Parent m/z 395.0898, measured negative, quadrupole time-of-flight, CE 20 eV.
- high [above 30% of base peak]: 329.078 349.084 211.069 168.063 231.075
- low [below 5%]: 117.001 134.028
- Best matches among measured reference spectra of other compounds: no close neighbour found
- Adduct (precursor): [M+HCOO]-
- Which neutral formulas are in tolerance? C14H17F3N2O3S (+1.1 ppm), C12H19F5N2S2 (+1.8 ppm), C12H19FN4O3S2 (+9.5 ppm); 115 CHNOPSFCl formulas within 10 ppm
- Best-fit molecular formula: C14H17F3N2O3S
- Main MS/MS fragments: 349.084 C14H16F3N2O3S-; 329.078 C14H15F2N2O3S-; 231.075 C10H10F3N2O-; 211.069 C10H9F2N2O-; 168.063 C9H8F2N-; 117.001 C4H5O2S-
- Which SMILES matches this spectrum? O=C(NC1CCS(=O)(=O)C1)NC(Cc1ccccc1)C(F)(F)F
- Chemical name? 3-(1,1-dioxo-1lambda6-thiolan-3-yl)-1-(1,1,1-trifluoro-3-phenylpropan-2-yl)urea
